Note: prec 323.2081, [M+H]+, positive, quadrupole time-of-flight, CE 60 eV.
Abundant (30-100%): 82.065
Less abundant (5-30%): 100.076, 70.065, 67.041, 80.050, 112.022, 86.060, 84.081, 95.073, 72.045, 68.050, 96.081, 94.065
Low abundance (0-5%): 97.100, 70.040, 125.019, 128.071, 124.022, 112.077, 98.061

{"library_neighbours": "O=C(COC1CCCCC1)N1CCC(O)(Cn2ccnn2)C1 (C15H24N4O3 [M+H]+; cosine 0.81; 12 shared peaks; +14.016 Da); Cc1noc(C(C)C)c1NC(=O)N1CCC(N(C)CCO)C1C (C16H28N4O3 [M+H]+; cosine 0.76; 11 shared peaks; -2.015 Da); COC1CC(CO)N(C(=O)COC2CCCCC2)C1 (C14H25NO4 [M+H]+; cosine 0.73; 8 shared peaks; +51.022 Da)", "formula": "C16H26N4O3", "precursor_ion": "C16H27N4O3+", "diagnostic_ions": "70.065 = pyrrolinium (proline/pyrrolidine immonium)", "smiles": "CC1CCC(OCC(=O)N2CCC(O)(Cn3ccnn3)C2)CC1"}
